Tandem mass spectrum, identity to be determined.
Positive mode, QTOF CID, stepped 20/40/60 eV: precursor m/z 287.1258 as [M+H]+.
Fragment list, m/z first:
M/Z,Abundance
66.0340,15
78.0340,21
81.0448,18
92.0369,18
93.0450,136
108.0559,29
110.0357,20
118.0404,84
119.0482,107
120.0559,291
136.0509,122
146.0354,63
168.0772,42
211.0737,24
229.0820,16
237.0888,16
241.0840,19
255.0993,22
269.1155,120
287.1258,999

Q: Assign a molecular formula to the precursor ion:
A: C13H15N6O2+
Q: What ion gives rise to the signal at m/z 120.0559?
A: C6H6N3+
Q: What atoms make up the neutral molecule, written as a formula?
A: C13H14N6O2
Q: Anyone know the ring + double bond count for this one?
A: 10
Q: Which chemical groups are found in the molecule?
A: amide; methoxy; pyridine; pyrazole
Q: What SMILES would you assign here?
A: COCCn1ccc(NC(=O)c2ccc3nncn3c2)n1
Q: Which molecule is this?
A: N-[1-(2-methoxyethyl)-1H-pyrazol-3-yl]-[1,2,4]triazolo[4,3-a]pyridine-6-carboxamide
